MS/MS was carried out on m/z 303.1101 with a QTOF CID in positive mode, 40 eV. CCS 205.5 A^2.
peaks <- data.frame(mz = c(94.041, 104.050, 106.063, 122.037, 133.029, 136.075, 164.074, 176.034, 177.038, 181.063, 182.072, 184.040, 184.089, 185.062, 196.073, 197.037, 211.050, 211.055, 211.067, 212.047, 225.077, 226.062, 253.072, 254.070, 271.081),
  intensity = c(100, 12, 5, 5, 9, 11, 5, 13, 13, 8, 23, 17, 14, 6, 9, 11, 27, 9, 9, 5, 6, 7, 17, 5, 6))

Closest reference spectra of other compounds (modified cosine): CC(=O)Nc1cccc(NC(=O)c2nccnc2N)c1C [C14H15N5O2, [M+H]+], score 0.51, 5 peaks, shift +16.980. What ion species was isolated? [M+H]+. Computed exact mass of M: 302.1015. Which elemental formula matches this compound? C14H14N4O4. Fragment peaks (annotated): 253.072 C13H9N4O2+; 176.034 C9H6NO3+; 94.041 C4H4N3+. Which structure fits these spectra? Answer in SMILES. C(=O)(Nc1cc(COC)cc(C(=O)O)c1)c1nccnc1N.
